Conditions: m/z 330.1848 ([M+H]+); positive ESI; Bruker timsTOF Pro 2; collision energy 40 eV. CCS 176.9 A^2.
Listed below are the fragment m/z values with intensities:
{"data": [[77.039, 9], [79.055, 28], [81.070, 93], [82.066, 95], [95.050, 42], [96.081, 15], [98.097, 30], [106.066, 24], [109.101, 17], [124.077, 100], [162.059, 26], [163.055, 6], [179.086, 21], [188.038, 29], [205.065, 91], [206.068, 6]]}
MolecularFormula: C15H27N3O3S
Connectivity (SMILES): NS(=O)(=O)CC1CCN(C(=O)NCC2(C3CC3)CCC2)CC1
